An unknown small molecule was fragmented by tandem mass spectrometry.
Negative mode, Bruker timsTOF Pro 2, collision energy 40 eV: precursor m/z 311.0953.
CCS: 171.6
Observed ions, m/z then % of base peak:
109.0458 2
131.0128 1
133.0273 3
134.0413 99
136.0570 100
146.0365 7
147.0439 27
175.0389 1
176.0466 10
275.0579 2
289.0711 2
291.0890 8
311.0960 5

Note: [M-H]- assumed; M = 311.0953 + 1.0073 = 312.1026 Da.
My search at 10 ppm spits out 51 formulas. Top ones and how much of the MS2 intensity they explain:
C16H13FN4O2 +1.0 ppm, 97%
C13H14F2N4O3 -2.6 ppm, 94%
C11H13F5N4O +5.2 ppm, 88%
C9H10F2N10O +6.0 ppm, 91%
Chosen: C16H13FN4O2. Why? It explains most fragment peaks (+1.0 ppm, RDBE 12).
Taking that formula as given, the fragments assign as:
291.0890 C16H11N4O2-, loss of hydrogen fluoride (FH)
176.0466 C8H6N3O2-, loss of C8H6FN
146.0365 C7H4N3O-, loss of C9H8FNO
136.0570 C8H7FN-, loss of C8H5N3O2
134.0413 C8H5FN-, loss of C8H7N3O2
Substructure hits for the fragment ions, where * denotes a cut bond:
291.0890 *c1ccc2c(c1)N(C(=O)c1cnc3c(cnn3C)c1O)CC2
176.0466 *C(=O)c1cnc2c(cnn2C)c1O
146.0365 *c1cnc2c(cnn2C)c1O
136.0570 *N1CCc2ccc(F)cc21
Answer: C16H13FN4O2, Cn1ncc2c(O)c(C(=O)N3CCc4ccc(F)cc43)cnc21
